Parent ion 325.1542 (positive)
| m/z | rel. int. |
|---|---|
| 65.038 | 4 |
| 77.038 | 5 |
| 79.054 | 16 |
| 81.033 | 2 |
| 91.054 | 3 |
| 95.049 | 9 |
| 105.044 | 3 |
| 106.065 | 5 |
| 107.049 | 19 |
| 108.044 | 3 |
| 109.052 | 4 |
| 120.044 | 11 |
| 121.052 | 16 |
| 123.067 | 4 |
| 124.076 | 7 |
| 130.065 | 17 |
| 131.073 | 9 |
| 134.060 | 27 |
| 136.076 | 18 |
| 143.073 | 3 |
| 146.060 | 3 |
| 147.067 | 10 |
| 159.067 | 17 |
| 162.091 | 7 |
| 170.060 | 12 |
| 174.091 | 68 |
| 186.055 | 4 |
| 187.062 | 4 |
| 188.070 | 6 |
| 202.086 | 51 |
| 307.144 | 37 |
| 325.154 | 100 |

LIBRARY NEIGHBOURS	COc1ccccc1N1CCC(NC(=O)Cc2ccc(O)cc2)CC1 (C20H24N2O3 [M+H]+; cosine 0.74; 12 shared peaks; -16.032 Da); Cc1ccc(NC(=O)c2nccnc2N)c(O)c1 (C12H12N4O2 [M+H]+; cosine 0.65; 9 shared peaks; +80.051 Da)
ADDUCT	[M+H]+
CANDIDATE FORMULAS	C19H20N2O3 (-1.4 ppm), C12H20N8OS (-3.6 ppm), C14H23F3N2OS (-4.3 ppm), C13H26Cl2N4O (-4.5 ppm), C16H21FN2O4 (-5.0 ppm); 22 CHNOPSFCl formulas within 5 ppm
FORMULA	C19H20N2O3
FRAGMENTS	307.144 C19H19N2O2+; 202.086 C12H12NO2+; 174.091 C11H12NO+
SMILES	O(C)c1ccccc1NC1C(=O)C=CC1Nc1ccccc1OC
INSTRUMENT	Orbitrap ID-X
COLLISION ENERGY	merged NCE 15/20/60
